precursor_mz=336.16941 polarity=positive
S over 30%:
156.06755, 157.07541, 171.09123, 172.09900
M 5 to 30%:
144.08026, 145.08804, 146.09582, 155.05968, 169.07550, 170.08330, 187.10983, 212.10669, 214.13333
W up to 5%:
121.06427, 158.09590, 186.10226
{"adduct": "[M+H]+", "formula": "C20H21N3O2", "fragments": "187.10983 C11H13N3+; 172.09900 C11H12N2+; 171.09123 C11H11N2+; 170.08330 C11H10N2+; 157.07541 C10H9N2+; 156.06755 C10H8N2+; 146.09582 C10H12N+; 144.08026 C10H10N+", "smiles": "Cc1c(C=NNC(=O)C(C)Oc2ccccc2)c2ccccc2n1C", "instrument": "Orbitrap ID-X", "collision_energy": "NCE 60"}
